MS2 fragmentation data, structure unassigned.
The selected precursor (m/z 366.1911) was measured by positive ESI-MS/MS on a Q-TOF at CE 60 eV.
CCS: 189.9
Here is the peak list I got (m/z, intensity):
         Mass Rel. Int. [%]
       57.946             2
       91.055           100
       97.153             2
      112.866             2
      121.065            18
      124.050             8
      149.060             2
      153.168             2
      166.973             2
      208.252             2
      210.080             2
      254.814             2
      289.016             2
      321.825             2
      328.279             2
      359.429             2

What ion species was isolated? [M+Na]+. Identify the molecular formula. C18H25N5O2. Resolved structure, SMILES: C1(C2CCC2)COCCN(c2nnnn2Cc2ccccc2OC)C1.
